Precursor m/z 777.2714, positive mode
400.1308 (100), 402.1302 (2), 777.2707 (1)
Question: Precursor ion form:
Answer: [2M+Na]+
Question: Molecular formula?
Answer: C18H23N3O4S
Question: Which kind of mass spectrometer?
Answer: Bruker timsTOF Pro 2
Question: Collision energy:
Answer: 20 eV
Question: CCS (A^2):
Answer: 268.0
